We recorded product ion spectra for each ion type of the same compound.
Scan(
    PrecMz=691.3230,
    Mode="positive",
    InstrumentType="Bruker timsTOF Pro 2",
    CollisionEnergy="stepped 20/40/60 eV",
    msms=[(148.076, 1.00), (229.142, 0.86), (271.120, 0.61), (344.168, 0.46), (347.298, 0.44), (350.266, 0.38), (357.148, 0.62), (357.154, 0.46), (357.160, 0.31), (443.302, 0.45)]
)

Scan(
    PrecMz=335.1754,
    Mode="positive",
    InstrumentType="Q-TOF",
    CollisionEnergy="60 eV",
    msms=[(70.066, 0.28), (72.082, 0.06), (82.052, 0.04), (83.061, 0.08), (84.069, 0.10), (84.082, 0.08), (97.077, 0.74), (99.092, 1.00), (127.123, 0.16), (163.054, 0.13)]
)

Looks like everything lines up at 334.1669 from 691.3230 as [2M+Na]+, 334.1681 from 335.1754 as [M+H]+ neutral.
formula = C13H26N4O4S
fragments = from the [2M+Na]+ precursor, 271.120 C9H20N4NaO2S+
smiles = OC(=O)C(CC)N1CCN(S(=O)(=O)N2CCN(C)CC2)CC1
